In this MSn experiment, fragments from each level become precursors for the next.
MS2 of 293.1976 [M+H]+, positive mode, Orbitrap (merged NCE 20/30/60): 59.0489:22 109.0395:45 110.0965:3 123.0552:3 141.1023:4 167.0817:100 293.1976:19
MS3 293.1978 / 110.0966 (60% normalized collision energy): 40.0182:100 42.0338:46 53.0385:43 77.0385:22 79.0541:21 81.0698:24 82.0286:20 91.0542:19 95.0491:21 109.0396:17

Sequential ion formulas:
C15H25N4O2+, minus C8H13N3O2 gives C7H12N+
Neutral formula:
C15H24N4O2
Enter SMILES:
COCCn1ncc(C(=O)N2CC3CCCC3(N)C2)c1C
